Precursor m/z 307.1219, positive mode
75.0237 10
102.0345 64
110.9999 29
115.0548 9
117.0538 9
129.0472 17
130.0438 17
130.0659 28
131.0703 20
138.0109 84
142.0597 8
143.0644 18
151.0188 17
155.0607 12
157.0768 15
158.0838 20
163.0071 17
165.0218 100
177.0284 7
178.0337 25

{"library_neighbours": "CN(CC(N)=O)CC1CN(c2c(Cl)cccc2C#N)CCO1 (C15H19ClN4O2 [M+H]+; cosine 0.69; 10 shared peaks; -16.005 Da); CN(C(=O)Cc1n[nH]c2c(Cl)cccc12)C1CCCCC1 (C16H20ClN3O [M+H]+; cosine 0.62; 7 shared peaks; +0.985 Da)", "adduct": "[M+H]+", "neutral_mass": "306.1135", "candidate_formulas": "C9H19ClN8S (+1.4 ppm), C16H19ClN2O2 (+3.7 ppm), C10H21ClF2N2O4 (-3.8 ppm), C10H19F4N2O2P (+8.5 ppm); 44 CHNOPSFCl formulas within 10 ppm", "formula": "C16H19ClN2O2", "name": "3-chloro-2-{2-methyl-1,8-dioxa-4-azaspiro[5.5]undecan-4-yl}benzonitrile", "smiles": "CC1CN(c2c(Cl)cccc2C#N)CC2(CCCOC2)O1", "instrument": "Bruker timsTOF Pro 2", "collision_energy": "60 eV", "ccs": "167.1"}
